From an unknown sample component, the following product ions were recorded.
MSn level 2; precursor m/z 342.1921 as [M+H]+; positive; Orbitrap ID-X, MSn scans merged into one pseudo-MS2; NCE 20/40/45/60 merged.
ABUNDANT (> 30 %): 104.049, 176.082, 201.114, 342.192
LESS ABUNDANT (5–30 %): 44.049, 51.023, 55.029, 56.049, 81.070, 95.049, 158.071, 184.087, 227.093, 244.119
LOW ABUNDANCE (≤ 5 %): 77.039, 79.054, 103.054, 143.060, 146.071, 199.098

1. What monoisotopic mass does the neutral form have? 341.1852
2. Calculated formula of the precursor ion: C18H24N5O2+
3. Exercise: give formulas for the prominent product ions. 201.114 C11H13N4+; 104.049 C7H6N+; 44.049 C2H6N+
4. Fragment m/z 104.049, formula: C7H6N+
5. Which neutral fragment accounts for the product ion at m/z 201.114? C7H11NO2
6. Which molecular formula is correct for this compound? C18H23N5O2
7. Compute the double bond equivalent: 10
8. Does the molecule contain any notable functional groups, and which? alcohol; urea; benzene ring
9. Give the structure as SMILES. O=C(NC1CCC(O)CC1)N1CCn2c(nnc2-c2ccccc2)C1
